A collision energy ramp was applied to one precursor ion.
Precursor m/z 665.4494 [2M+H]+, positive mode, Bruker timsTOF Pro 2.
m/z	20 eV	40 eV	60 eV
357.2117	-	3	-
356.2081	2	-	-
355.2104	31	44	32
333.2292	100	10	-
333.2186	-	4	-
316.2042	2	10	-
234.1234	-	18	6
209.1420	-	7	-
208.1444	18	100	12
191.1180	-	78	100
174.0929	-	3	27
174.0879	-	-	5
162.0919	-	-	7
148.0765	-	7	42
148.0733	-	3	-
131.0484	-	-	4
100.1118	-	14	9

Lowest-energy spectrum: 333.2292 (C18H29N4O2+) on top. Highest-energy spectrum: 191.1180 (C11H15N2O+) on top.
{"fragments": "333.2292 C18H29N4O2+, 234.1234 C12H16N3O2+, 208.1444 C11H18N3O+, 191.1180 C11H15N2O+, 174.0929 C11H12NO+, 148.0765 C9H10NO+, 100.1118 C6H14N+", "formula": "C18H28N4O2", "smiles": "CC(N)c1ccc(C(=O)NCCNC(=O)NC2CCCCC2)cc1", "name": "4-(1-aminoethyl)-N-{2-[(cyclohexylcarbamoyl)amino]ethyl}benzamide"}
